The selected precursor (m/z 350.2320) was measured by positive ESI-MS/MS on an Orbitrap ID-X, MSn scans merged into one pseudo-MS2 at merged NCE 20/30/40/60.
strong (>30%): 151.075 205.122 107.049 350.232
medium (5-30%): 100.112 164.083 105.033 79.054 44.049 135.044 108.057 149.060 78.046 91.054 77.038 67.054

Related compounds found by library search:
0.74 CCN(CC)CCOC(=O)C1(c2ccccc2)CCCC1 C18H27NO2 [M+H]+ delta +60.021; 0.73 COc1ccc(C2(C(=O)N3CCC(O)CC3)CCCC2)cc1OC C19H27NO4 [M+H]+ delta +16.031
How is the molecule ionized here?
[M+H]+
State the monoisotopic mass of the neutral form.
349.2253
Composition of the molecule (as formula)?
C20H31NO4
Fragment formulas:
205.122 C13H17O2+, 164.083 C10H12O2+, 151.075 C9H11O2+, 107.049 C7H7O+, 100.112 C6H14N+
What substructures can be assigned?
ester; methoxy; tertiary amine; benzene ring
Enter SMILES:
CCN(CC)CCOC(=O)C1(c2ccc(OC)c(OC)c2)CCCC1
